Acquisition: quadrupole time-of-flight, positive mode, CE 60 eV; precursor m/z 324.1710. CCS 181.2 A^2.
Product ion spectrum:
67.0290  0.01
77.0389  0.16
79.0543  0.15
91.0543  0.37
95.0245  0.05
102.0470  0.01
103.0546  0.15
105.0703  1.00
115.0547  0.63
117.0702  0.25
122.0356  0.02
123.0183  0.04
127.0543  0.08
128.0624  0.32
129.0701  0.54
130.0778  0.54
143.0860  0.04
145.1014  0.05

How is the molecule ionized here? [M+H]+. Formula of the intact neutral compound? C19H21N3O2. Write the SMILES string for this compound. Cc1ccccc1C1CC(N(C(=O)c2ccc(=O)[nH]n2)C2CC2)C1.
